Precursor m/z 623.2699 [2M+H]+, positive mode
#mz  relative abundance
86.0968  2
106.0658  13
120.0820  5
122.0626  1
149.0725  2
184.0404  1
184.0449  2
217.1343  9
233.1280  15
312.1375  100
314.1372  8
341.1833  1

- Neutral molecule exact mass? 311.1304
- Anyone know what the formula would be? C14H21N3O3S
- Write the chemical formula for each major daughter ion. 312.1375 C14H22N3O3S+; 217.1343 C13H17N2O+; 106.0658 C7H8N+
- Which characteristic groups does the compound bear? sulfonamide; urea; benzene ring
- Give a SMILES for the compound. CNS(=O)(=O)c1ccc(CNC(=O)NCC2CCC2)cc1
- MS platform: Bruker timsTOF Pro 2
- Which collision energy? 20/40/60 eV combined
- Collision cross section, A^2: 241.2
